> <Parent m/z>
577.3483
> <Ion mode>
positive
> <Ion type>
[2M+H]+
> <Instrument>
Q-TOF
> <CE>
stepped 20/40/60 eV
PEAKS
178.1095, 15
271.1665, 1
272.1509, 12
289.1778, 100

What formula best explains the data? C14H20N6O
Which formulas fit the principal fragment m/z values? 289.1778 C14H21N6O+, 272.1509 C14H18N5O+, 178.1095 C8H12N5+
Structure, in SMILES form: CC(C)c1nnc2c(NC3CCC(=O)NC3C)nccn12
What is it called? 6-methyl-5-{[3-(propan-2-yl)-[1,2,4]triazolo[4,3-a]pyrazin-8-yl]amino}piperidin-2-one
